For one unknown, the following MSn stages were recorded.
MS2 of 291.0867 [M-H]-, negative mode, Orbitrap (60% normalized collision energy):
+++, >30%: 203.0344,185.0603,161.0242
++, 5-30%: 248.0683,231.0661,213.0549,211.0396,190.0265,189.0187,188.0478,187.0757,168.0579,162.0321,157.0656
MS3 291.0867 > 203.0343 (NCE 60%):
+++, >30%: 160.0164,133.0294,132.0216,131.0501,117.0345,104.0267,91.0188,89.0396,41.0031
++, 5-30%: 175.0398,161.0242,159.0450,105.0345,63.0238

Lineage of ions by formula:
C15H15O6- -(C4H8O2)-> C11H7O4-
FORMULA: C15H16O6
NP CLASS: Shikimates and Phenylpropanoids / Coumarins / Isocoumarins
SMILES: COc1cc(O)c2c(c1)C1=CC(O)C(O)CC1(C)OC2=O
NAME: Altenuene
